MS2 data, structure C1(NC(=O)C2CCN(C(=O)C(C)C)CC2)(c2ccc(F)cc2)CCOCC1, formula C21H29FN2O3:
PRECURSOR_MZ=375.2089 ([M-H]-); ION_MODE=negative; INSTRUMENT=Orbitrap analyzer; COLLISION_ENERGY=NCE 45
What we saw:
strong (>30%): 86.0606 154.1231
medium (5-30%): 41.9981 220.0771 249.1604 288.1400 375.2087
weak (<5%): 110.0607 197.1288 305.1689
